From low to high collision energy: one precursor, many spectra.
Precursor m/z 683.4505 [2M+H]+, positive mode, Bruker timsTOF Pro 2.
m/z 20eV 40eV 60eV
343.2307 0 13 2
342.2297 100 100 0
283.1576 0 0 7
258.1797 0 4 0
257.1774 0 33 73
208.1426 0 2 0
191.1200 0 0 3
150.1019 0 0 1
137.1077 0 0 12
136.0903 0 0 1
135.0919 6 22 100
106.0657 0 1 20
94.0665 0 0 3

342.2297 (C19H28N5O+) is most intense at low collision energy but is overtaken by 135.0919 (C8H11N2+) at high collision energy.
Q: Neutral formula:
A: C19H27N5O
Q: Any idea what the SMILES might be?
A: CC(C)NC(=O)Nc1ccc(CNC2CCCc3c2cnn3C)cc1
